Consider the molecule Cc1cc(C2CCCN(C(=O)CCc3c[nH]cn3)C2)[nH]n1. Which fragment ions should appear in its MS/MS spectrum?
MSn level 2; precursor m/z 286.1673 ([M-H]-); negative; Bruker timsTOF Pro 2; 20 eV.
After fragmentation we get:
120.0568 4 C6H6N3-
121.0411 48 C6H5N2O-
138.0675 35 C6H8N3O-
164.1194 88 C9H14N3-
206.1292 2 C11H16N3O-
286.1673 100 C15H20N5O-
